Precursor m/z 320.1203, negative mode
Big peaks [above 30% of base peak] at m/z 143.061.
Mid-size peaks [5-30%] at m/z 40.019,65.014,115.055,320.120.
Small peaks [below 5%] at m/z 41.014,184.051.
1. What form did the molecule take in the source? [M-H]-
2. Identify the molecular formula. C19H16FN3O
3. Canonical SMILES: c1ccccc1-c1[nH]ncc1C(=O)NC1CCc2ccc(F)cc21
4. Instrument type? Orbitrap ID-X, MSn scans merged into one pseudo-MS2
5. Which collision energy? NCE 20/40/45/60 merged
